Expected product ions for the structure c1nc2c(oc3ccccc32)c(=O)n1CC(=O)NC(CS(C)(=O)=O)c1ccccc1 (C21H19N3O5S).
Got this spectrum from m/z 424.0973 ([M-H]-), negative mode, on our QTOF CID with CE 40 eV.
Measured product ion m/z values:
199.052=0.600 "C11H7N2O2-"
185.035=0.380 "C10H5N2O2-"
171.056=0.139 "C10H7N2O-"
93.002=1.000 "C2H5O2S-"
78.987=0.718 "CH3O2S-"
77.978=0.078 "CH2O2S-"
63.963=0.131 "O2S-"
Ion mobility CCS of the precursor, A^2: 202.2
